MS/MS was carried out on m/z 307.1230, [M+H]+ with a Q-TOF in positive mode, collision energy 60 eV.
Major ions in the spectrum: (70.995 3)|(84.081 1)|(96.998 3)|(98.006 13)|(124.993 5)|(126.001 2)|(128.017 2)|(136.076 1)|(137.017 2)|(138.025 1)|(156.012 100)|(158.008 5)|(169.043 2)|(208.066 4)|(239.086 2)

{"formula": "C14H18N4O2S", "smiles": "COCc1nc(C(=O)N2CCCC2Cn2cccn2)cs1"}
